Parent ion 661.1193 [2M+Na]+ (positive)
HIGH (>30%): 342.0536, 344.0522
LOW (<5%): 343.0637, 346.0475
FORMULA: C13H18ClNO4S
PRECURSOR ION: C26H36Cl2N2NaO8S2+
FRAGMENTS: 342.0536 C13H18ClNNaO4S+
RDBE: 5
INSTRUMENT: Bruker timsTOF Pro 2
COLLISION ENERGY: 20 eV
CCS: 262.1
